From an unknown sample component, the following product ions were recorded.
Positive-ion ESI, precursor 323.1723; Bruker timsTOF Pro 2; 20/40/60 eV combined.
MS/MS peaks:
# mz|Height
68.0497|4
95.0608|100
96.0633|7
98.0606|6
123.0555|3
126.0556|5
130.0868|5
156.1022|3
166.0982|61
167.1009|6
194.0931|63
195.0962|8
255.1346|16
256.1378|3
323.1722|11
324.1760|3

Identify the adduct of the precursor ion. [M+H]+
Monoisotopic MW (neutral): 322.1641
Ion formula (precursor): C15H23N4O4+
Give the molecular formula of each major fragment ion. 194.0931 C9H12N3O2+, 166.0982 C8H12N3O+, 95.0608 C5H7N2+
m/z 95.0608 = C5H7N2+
How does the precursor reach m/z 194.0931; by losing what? C6H11NO2
Formula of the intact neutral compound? C15H22N4O4
What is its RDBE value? 7
Structural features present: carboxylic acid, amide, piperidine, pyrazole
In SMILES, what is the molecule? CC(C(=O)N(C)CC(=O)N1CCC(C(=O)O)CC1)n1cccn1
